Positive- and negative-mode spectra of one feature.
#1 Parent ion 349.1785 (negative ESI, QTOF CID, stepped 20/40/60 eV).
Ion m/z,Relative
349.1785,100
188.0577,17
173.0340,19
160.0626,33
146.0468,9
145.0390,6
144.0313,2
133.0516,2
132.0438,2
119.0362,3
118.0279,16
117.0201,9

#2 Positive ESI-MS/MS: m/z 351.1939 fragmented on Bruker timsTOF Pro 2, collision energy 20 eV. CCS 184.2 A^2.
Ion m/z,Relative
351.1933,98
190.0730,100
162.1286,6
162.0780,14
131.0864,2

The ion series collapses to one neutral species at 350.1858 from 349.1785 as [M-H]-, 350.1866 from 351.1939 as [M+H]+.
Formula: C19H22N6O
Fragments: from the [M-H]- precursor, 188.0577 C8H6N5O-; 173.0340 C7H3N5O-; 160.0626 C7H6N5-; 146.0468 C6H4N5-; 117.0201 C5HN4-
Smiles: CN(CC1(c2ccccc2)CC1)C(=O)CN(C)c1ncnc2nc[nH]c12
